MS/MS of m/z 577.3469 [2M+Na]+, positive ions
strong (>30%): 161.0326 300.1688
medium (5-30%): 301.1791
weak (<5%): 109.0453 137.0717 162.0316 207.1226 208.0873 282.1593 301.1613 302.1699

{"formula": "C15H23N3O2", "fragments": "300.1688 C15H23N3NaO2+", "smiles": "Cc1ccc(C(=O)N(CCO)CC2CCCCC2)nn1", "instrument": "Bruker timsTOF Pro 2", "collision_energy": "60 eV", "ccs": "242.9"}
